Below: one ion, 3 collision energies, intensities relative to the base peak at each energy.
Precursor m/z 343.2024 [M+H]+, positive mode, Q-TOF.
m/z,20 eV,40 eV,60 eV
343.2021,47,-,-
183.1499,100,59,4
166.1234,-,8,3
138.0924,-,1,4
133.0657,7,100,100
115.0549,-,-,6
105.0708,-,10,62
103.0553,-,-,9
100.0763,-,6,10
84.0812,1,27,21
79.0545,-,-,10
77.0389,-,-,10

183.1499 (C10H19N2O+) dominates at low energy and 133.0657 (C9H9O+) at high energy.
1. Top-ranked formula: C20H26N2O3
2. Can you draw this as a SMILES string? O=C(C1CCc2cccc(O)c21)N1CCC(N2CCCCC2=O)CC1
